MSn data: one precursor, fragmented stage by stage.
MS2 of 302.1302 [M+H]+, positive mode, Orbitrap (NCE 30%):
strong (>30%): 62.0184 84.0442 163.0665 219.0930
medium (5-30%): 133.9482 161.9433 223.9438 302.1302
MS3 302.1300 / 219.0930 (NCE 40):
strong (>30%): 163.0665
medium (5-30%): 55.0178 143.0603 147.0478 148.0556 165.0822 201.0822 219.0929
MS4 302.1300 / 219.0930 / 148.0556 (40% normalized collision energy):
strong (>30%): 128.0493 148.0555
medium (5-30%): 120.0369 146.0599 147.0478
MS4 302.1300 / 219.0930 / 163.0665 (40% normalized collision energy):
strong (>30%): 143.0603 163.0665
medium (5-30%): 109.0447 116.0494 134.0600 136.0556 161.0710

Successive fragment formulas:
C16H17FN3O2+, minus C4H5NO gives C12H12FN2O+, minus C3H5NO gives C9H7FN+
C16H17FN3O2+, minus C4H5NO gives C12H12FN2O+, minus C3H4O gives C9H8FN2+
Formula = C16H16FN3O2
Smiles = CC(C(=O)Nc1cnc2c(F)cccc2c1)C1CCC(=O)N1
